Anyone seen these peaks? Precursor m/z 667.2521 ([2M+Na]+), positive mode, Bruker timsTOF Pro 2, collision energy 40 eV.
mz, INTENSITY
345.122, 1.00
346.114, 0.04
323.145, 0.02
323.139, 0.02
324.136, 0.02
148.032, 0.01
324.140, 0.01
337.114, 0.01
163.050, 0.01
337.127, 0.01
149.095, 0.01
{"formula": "C19H18N2O3", "fragments": "345.122 C19H18N2NaO3+", "groups": "amide; methoxy; benzene ring; pyridine; furan", "smiles": "COc1cccc(C2CC(NC(=O)c3nccc4occc34)C2)c1", "name": "N-[(1r,3r)-3-(3-methoxyphenyl)cyclobutyl]furo[3,2-c]pyridine-4-carboxamide"}
